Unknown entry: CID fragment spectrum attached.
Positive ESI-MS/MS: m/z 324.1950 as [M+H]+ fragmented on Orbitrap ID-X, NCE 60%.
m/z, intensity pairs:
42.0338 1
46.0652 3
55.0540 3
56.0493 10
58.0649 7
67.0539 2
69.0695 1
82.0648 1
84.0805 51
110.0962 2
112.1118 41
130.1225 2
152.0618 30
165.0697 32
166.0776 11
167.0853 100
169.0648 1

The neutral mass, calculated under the [M+H]+ assumption, is 324.1950 - 1.0073 = 323.1877 Da.
With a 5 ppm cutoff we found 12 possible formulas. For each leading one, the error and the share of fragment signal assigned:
C11H23F2N7O2 -1.3 ppm, 75%
C21H25NO2 -2.5 ppm, 100%
C12H27FN5O2P -2.8 ppm, 86%
Formula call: C21H25NO2 | -2.5 ppm | RDBE 10
Annotated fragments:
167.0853 C13H11+, loss of C8H15NO2
166.0776 C13H10+, loss of C8H16NO2
165.0697 C13H9+, loss of C8H17NO2
112.1118 C7H14N+, loss of C14H12O2
84.0805 C5H10N+, loss of C16H16O2; tetrahydropyridinium (piperidine type)
Fragment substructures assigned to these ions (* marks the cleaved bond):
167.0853 *C(c1ccccc1)c1ccccc1
166.0776 *C(c1ccccc1)c1ccccc1
165.0697 *C(c1ccccc1)c1ccccc1
112.1118 *C1CCCN(CC)C1
To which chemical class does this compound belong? Benzene and substituted derivatives / Diphenylmethanes
Compound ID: piperidolate; molecular formula C21H25NO2; SMILES CCN1CCCC(OC(=O)C(c2ccccc2)c2ccccc2)C1
